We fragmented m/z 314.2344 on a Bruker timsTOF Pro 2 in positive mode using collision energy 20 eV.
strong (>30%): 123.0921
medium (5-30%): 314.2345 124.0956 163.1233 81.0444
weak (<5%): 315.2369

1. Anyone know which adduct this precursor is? [M+H]+
2. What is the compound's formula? C18H27N5
3. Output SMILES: CCCn1cc(CNCC2CCN(C)C2c2cccnc2)cn1
